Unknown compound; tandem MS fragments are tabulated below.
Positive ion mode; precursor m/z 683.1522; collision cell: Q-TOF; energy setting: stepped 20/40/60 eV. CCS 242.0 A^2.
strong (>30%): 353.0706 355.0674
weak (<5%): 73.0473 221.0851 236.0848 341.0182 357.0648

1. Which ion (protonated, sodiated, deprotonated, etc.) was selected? [2M+Na]+
2. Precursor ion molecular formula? C28H38Cl2N4NaO6S2+
3. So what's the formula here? C14H19ClN2O3S
4. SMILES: CS(=O)(=O)NCC1CCCCN1C(=O)c1ccccc1Cl
